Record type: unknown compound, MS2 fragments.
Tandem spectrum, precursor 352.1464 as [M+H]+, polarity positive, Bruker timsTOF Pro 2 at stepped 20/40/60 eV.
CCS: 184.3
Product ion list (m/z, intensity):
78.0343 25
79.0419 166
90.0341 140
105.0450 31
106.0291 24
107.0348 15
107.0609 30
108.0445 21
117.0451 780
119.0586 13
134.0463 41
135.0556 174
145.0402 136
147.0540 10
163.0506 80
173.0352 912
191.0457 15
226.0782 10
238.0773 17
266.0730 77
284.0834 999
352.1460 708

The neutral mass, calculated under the [M+H]+ assumption, is 352.1464 - 1.0073 = 351.1391 Da.
Mass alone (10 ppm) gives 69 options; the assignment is C20H18FN3O2, error +2.3 ppm, RDBE 13.
Breaking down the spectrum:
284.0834 C15H11FN3O2+, loss of C5H8
266.0730 C15H9FN3O+, loss of C5H10O
173.0352 C9H5N2O2+, loss of C11H14FN
117.0451 C7H5N2+, loss of C13H14FNO2
90.0341 C6H4N+, loss of C14H15FN2O2
79.0419 C5H5N+, loss of C15H14FN2O2
Cleaved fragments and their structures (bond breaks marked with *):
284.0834 *N(C(=O)c1coc(-c2cccnc2)n1)c1ccc(F)cc1
173.0352 *C(=O)c1coc(-c2cccnc2)n1
79.0419 *c1cccnc1
The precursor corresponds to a C20H18FN3O2 species with structure O=C(c1coc(-c2cccnc2)n1)N(c1ccc(F)cc1)C1CCCC1.
